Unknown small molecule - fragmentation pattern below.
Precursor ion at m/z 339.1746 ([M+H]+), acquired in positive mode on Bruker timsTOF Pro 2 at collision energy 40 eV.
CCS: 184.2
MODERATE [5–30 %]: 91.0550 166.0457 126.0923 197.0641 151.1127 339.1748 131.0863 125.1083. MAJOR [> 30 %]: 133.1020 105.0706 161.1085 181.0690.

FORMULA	C17H26N2O3S
SMILES	CN1CCC(CNS(=O)(=O)c2ccc(C(C)(C)C)cc2)CC1=O
